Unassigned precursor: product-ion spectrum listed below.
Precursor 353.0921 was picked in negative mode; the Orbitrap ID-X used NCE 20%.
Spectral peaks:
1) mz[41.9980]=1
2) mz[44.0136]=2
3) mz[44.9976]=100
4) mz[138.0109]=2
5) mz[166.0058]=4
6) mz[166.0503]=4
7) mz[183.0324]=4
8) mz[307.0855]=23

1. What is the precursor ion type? [M+HCOO]-
2. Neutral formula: C15H17ClN2O3
3. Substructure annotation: alcohol, urea, benzene ring, furan, aryl chloride
4. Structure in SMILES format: O=C(NCCC(O)c1ccco1)NCc1ccc(Cl)cc1
